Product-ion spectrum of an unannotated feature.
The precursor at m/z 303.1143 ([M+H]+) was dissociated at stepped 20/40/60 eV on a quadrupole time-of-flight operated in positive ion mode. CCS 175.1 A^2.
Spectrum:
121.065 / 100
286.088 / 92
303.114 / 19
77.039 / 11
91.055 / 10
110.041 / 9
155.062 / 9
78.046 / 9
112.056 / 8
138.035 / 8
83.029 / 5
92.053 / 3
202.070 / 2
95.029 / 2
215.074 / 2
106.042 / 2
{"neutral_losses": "H3N (ammonia) to 286.088", "formula": "C16H15FN2O3", "groups": "amide, methoxy, benzene ring, aryl fluoride", "name": "2-fluoro-5-[2-(4-methoxyphenyl)acetamido]benzamide", "smiles": "COc1ccc(CC(=O)Nc2ccc(F)c(C(N)=O)c2)cc1"}
